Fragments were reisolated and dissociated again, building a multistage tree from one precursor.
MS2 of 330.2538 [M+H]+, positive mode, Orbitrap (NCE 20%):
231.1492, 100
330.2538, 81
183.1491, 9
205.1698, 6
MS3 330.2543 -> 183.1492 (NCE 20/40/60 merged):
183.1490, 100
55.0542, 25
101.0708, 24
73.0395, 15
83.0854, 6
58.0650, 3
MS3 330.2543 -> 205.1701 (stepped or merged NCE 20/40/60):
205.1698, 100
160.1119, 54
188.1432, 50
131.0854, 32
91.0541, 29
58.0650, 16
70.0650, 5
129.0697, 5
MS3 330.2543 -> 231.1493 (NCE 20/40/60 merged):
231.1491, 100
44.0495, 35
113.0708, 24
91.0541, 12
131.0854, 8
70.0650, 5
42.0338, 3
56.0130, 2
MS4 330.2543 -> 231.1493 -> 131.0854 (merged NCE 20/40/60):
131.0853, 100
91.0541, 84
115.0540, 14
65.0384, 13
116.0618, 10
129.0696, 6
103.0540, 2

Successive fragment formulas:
C20H32N3O+ -(C10H13N)-> C10H19N2O+
C20H32N3O+ -(C7H11NO)-> C13H21N2+
C20H32N3O+ -(C6H13N)-> C14H19N2O+ -(C4H8N2O)-> C10H11+
{"formula": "C20H31N3O", "smiles": "c1ccccc1C1CCN(CCCNC(=O)NC2CCCCC2)C1"}
